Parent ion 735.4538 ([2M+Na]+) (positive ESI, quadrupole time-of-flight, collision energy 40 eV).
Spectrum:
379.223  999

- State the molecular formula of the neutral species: C19H28N6O
